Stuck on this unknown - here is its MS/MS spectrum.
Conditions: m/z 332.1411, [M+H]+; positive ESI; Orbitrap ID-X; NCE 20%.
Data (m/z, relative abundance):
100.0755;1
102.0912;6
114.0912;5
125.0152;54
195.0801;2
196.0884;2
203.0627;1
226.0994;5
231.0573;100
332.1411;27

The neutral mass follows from [M+H]+ as 332.1411 - 1.0073 = 331.1338 Da.
26 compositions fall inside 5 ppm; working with C19H22ClNO2 (-0.3 ppm; RDBE 9).
Major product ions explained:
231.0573 C14H12ClO+, loss of C5H11NO
125.0152 C7H6Cl+, loss of C12H17NO2; chlorobenzyl
114.0912 C6H12NO+, loss of C13H11ClO
102.0912 C5H12NO+, loss of C14H11ClO
Portions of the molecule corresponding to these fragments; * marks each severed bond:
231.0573 *Cc1ccccc1OCc1ccc(Cl)cc1
125.0152 *Cc1ccc(Cl)cc1
114.0912 *CNCC1CCCO1
102.0912 *NCC1CCCO1
Final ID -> c1cc(COc2ccccc2CNCC2CCCO2)ccc1Cl | C19H22ClNO2
